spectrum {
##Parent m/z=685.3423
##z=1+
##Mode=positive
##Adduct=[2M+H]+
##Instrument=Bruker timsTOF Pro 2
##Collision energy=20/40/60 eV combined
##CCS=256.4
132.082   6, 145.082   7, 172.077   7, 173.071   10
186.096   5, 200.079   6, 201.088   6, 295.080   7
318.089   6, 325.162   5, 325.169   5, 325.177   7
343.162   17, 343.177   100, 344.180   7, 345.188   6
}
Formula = C18H22N4O3
Groups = carboxylic acid; amide; benzene ring
Smiles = C(=O)(c1nnn(-c2ccc(C)cc2)c1C)N(CC(C)C(=O)O)C1CC1
Name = 3-{N-cyclopropyl-1-[5-methyl-1-(4-methylphenyl)-1H-1,2,3-triazol-4-yl]formamido}-2-methylpropanoic acid
